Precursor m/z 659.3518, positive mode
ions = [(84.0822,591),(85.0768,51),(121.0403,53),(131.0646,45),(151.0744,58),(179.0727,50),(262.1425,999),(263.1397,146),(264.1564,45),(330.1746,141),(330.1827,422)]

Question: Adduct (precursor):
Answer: [2M+H]+
Question: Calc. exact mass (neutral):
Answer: 329.1715
Question: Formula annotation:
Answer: C16H22F3N3O
Question: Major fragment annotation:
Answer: 84.0822 C5H10N+
Question: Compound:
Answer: 3-(1H-imidazol-1-yl)-1-[2-(trifluoromethyl)cyclohexanecarbonyl]piperidine
Question: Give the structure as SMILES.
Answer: C1CCC(n2ccnc2)CN1C(=O)C1CCCCC1C(F)(F)F
Question: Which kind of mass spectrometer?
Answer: Bruker timsTOF Pro 2
Question: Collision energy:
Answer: 60 eV
Question: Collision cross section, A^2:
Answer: 244.3
